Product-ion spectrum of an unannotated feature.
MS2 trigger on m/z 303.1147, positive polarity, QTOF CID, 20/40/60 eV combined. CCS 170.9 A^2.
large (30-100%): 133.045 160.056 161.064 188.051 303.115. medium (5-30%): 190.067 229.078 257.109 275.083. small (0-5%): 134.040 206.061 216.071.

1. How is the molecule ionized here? [M+H]+
2. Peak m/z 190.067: C11H9FNO+
3. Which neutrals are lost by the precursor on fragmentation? C2H4 (ethylene) to 275.083; CH2O2 (formic acid (or H2O + CO)) to 257.109; C3H6O2 (C3H6O2 (methyl acetate or propionic acid)) to 229.078
4. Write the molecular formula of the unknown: C16H15FN2O3
5. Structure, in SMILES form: Cc1nc2cc(F)ccc2cc1C(=O)NC1(C(=O)O)CCC1
